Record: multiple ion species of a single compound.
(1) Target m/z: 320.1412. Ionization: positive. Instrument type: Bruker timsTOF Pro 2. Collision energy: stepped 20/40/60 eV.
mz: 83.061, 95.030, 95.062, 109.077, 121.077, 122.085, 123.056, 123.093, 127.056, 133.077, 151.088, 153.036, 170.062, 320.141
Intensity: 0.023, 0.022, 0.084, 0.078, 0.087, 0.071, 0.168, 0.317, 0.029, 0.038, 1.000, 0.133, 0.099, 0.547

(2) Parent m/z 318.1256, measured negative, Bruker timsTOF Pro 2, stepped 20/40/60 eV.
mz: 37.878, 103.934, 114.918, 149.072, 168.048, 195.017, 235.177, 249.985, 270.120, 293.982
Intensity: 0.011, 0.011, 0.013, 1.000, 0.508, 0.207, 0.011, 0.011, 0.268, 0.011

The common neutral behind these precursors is 319.1339 from 320.1412 as [M+H]+, 319.1329 from 318.1256 as [M-H]-.
Q: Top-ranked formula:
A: C16H18FN3O3
Q: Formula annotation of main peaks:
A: from the [M+H]+ precursor, 170.062 C8H9FNO2+; 153.036 C8H6FO2+
Q: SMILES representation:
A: COc1cccc(C(=O)NC2(c3nc(C)c[nH]3)CCOC2)c1F
